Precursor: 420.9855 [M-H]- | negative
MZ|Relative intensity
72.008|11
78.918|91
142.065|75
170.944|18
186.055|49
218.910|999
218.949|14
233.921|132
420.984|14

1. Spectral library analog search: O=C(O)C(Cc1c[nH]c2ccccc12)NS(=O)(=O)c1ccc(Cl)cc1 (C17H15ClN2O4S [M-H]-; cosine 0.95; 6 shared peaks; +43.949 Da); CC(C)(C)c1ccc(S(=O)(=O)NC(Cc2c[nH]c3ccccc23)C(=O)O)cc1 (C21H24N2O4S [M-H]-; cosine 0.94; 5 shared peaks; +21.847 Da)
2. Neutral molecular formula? C17H15BrN2O4S
3. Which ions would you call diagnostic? 78.918 = bromide
4. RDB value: 11
5. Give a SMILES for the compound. O=C(O)C(Cc1c[nH]c2ccccc12)NS(=O)(=O)c1ccc(Br)cc1
6. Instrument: Orbitrap ID-X
7. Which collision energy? NCE 30%
